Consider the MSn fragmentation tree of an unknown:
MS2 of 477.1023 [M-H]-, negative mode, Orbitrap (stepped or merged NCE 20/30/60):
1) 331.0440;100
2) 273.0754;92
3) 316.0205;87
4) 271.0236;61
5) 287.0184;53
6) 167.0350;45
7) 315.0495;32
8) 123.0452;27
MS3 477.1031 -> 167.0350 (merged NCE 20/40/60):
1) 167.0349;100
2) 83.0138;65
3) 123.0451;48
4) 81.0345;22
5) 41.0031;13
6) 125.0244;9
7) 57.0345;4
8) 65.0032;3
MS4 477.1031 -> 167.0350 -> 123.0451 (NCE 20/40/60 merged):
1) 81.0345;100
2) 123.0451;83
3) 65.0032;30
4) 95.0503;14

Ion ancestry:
C22H21O12- -(C14H14O8)-> C8H7O4- -(CO2)-> C7H7O2-
Question: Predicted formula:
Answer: C22H22O12
Question: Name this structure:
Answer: Mearnsitrin
Question: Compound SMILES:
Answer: COc1c(O)cc(-c2oc3cc(O)cc(O)c3c(=O)c2OC2OC(C)C(O)C(O)C2O)cc1O
